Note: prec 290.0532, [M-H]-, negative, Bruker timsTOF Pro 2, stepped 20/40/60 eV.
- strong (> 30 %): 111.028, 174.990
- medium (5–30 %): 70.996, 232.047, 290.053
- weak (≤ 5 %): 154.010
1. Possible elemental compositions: C9H11F2N5O2S (+1.1 ppm), C11H17NO4S2 (+2.0 ppm), C12H13N5S2 (-2.6 ppm), C6H9F4N5O4 (+4.8 ppm); 47 CHNOPSFCl formulas within 10 ppm
2. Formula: C11H17NO4S2
3. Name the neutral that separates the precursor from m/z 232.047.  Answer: C2H2O2
4. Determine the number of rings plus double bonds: 4
5. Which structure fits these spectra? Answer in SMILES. Cc1cc(C)c(S(=O)(=O)N(CC(=O)O)C(C)C)s1
6. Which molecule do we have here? 2-[N-(propan-2-yl)-3,5-dimethylthiophene-2-sulfonamido]acetic acid
